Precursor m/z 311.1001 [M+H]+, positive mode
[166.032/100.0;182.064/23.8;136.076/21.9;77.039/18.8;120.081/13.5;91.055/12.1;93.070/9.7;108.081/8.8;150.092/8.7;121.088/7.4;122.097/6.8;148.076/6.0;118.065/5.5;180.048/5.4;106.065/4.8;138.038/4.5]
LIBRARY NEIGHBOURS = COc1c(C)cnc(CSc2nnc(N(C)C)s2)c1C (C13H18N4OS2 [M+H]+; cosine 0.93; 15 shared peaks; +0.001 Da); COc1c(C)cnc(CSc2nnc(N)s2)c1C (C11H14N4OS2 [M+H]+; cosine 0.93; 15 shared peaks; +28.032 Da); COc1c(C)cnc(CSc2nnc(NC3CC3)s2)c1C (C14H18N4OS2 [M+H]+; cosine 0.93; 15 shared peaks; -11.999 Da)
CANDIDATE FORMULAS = C13H18N4OS2 (+2.0 ppm), C18H12F2N2O (+3.4 ppm), C12H15ClN6O2 (-5.4 ppm); 60 CHNOPSFCl formulas within 10 ppm
FORMULA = C13H18N4OS2
SMILES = CCNc1nnc(SCc2ncc(C)c(OC)c2C)s1
NAME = N-ethyl-5-{[(4-methoxy-3,5-dimethylpyridin-2-yl)methyl]sulfanyl}-1,3,4-thiadiazol-2-amine
INSTRUMENT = Bruker timsTOF Pro 2
COLLISION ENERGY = 60 eV
CCS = 171.2
